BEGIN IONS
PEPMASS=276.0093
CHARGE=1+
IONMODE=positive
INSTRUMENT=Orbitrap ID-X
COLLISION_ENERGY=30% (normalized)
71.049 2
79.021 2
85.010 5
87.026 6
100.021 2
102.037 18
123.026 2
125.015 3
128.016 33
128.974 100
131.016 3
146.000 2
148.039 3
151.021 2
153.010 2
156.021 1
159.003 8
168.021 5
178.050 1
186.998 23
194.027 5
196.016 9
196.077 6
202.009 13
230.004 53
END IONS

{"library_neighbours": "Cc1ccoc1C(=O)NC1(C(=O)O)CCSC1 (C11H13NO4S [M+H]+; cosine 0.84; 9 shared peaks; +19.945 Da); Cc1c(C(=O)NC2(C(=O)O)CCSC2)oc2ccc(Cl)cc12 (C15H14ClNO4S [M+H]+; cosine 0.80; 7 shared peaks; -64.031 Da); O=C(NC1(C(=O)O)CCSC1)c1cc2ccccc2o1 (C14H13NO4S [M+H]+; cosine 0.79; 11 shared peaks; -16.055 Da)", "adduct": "[M+H]+", "neutral_mass": "275.0019", "candidate_formulas": "C10H10ClNO4S (+0.4 ppm), C13H7Cl2N3 (+1.2 ppm), C7H12F2NO2PS2 (+1.9 ppm), C11H5F4NOS (-2.8 ppm); 23 CHNOPSFCl formulas within 5 ppm", "formula": "C10H10ClNO4S", "neutral_losses": "CH2O2 (formic acid (or H2O + CO)) to 230.004", "smiles": "O=C(NC1(C(=O)O)CCSC1)c1ccc(Cl)o1"}
